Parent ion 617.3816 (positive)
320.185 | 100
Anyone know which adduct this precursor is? [2M+Na]+. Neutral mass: 297.1953. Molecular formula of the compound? C17H23N5. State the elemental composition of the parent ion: C34H46N10Na+. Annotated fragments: 320.185 C17H23N5Na+. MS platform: Bruker timsTOF Pro 2. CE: 20 eV. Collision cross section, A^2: 237.5.
